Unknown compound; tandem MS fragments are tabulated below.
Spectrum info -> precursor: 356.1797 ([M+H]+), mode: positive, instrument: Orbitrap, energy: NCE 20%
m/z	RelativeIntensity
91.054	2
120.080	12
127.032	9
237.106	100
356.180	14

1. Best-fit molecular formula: C20H25N3OS
2. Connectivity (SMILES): C1c2sc(NC(=O)C3CCCCC3)nc2CCN1Cc1ccccc1
3. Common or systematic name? N-{5-BENZYL-4H,5H,6H,7H-[1,3]THIAZOLO[5,4-C]PYRIDIN-2-YL}CYCLOHEXANECARBOXAMIDE
